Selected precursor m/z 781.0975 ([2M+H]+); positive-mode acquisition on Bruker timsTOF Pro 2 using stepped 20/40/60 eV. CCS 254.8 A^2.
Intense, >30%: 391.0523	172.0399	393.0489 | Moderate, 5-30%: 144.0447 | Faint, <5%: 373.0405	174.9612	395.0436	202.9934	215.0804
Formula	C18H15ClN2O4S
Name	N-[2-(4-chlorobenzenesulfonyl)ethyl]-1-oxo-1,2-dihydroisoquinoline-3-carboxamide
Smiles	O=C(NCCS(=O)(=O)c1ccc(Cl)cc1)c1cc2ccccc2c(=O)[nH]1
